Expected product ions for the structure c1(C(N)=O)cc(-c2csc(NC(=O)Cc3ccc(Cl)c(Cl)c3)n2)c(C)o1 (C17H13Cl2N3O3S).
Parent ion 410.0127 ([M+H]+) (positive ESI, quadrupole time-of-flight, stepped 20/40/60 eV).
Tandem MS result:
+++ (above 30% of base peak) at m/z 158.977 [C7H5Cl2+]	181.043 [C8H9N2OS+]	224.049	410.013 [C17H14Cl2N3O3S+].
++ (5-30%) at m/z 111.027	137.008	151.033 [C7H7N2S+]	152.041 [C7H8N2S+]	153.048 [C7H9N2S+]	165.010	179.028 [C8H7N2OS+]	207.023.
+ (below 5%) at m/z 109.011	139.022	163.033 [C8H7N2S+]	166.020.
CCS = 201.2
